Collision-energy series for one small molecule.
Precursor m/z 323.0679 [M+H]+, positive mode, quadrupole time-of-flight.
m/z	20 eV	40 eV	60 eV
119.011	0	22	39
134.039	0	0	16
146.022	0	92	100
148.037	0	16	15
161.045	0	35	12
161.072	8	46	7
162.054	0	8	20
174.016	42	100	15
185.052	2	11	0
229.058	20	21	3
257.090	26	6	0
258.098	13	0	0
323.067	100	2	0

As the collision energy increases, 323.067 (C12H14F3N2O3S+) gives way to 146.022 (C6H3F3N+) as the dominant ion.
- For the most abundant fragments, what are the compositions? 258.098 C12H13F3N2O+, 257.090 C12H12F3N2O+, 229.058 C10H8F3N2O+, 185.052 C8H7F2N2O+, 174.016 C7H3F3NO+, 148.037 C6H5F3N+, 146.022 C6H3F3N+
- Write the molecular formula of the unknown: C12H13F3N2O3S
- Proposed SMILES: CN(C(=O)c1ccncc1C(F)(F)F)C1CCS(=O)(=O)C1
